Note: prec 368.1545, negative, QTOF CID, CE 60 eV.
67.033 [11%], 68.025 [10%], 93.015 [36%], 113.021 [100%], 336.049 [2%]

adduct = [M+HCOO]-
formula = C15H19F2N5O
precursor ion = C16H20F2N5O3-
fragments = 113.021 C6H3F2-; 93.015 C6H2F-; 68.025 C2H2N3-
name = 1-[1-(3,4-difluorophenyl)ethyl]-1-methyl-3-[3-(1H-1,2,4-triazol-1-yl)propyl]urea
smiles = CC(c1ccc(F)c(F)c1)N(C)C(=O)NCCCn1cncn1
